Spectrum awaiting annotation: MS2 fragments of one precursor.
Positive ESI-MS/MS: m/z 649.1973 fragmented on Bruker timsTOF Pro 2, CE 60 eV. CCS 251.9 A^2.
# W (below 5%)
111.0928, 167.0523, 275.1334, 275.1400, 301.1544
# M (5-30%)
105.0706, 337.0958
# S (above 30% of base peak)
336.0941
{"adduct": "[2M+Na]+", "neutral_mass": "313.1038", "precursor_ion": "C28H28F6N6NaO4+", "formula": "C14H14F3N3O2", "rdbe": "8", "groups": "pyridine, trifluoromethyl", "smiles": "CC(Cc1nc(-c2ccc(C(F)(F)F)[nH]c2=O)no1)C1CC1"}
